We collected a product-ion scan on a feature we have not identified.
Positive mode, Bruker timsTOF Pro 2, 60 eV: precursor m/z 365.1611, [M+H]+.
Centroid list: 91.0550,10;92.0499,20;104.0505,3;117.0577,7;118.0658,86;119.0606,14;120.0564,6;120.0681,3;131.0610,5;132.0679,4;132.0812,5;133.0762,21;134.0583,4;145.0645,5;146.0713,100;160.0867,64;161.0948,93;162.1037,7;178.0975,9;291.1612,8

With [M+H]+ as the ion type, we get M = 365.1611 - 1.0073 = 364.1538.
81 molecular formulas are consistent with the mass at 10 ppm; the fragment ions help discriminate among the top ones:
C20H20N4O3 +0.8 ppm, 100%
C13H20N10OS -1.1 ppm, 100%
C10H18F2N10O3 +1.9 ppm, 100%
Rather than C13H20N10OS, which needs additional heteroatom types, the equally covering C20H20N4O3 is selected (+0.8 ppm, RDBE 13).
Breaking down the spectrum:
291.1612 C18H19N4+, loss of C2H2O3
160.0867 C9H10N3+, loss of C11H11NO3
146.0713 C8H8N3+, loss of C12H13NO3
118.0658 C8H8N+, loss of C12H13N3O3
117.0577 C8H7N+, loss of C12H14N3O3
92.0499 C6H6N+, loss of C14H15N3O3
91.0550 C7H7+, loss of C13H14N4O3; benzyl/tropylium
Everything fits rac-(1R,2R)-2-(4-{1,3,6-trimethyl-1H-pyrazolo[3,4-b]pyridine-4-amido}phenyl)cyclopropane-1-carboxylic acid, C20H20N4O3, SMILES Cc1cc(C(=O)Nc2ccc(C3CC3C(=O)O)cc2)c2c(C)nn(C)c2n1.
